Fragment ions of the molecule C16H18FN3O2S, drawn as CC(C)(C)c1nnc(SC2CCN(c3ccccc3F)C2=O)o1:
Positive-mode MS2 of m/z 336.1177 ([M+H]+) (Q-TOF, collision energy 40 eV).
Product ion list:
| mass | RelativeIntensity | Ion |
| :-: | :-: | :-: |
| 73.0106 | 86 | C3H5S+ |
| 86.9902 | 50 | C3H3OS+ |
| 111.0480 | 41 |  |
| 122.0403 | 773 | C7H5FN+ |
| 124.0561 | 1000 | C7H7FN+ |
| 127.0869 | 154 | C6H11N2O+ |
| 137.0273 | 54 | C7H4FNO+ |
| 138.0715 | 41 | C8H9FN+ |
| 148.0561 | 83 | C9H7FN+ |
| 150.0713 | 59 | C9H9FN+ |
| 153.1022 | 43 |  |
| 178.0664 | 370 | C10H9FNO+ |
| 179.0744 | 279 | C10H10FNO+ |
| 182.0440 | 275 | C9H9FNS+ |
| 210.0388 | 729 | C10H9FNOS+ |
| 212.0365 | 56 |  |
